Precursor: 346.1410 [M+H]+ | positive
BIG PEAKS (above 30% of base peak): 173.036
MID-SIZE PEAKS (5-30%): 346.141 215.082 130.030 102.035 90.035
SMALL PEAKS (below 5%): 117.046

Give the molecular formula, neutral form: C17H19N3O5
Precursor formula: C17H20N3O5+
Groups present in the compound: carboxylic acid; amide; benzene ring; morpholine
Structure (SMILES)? CC(C)c1noc(-c2ccccc2C(=O)N2CCOC(C(=O)O)C2)n1
What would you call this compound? 4-{2-[3-(propan-2-yl)-1,2,4-oxadiazol-5-yl]benzoyl}morpholine-2-carboxylic acid
MS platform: Bruker timsTOF Pro 2
Collision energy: 20/40/60 eV combined
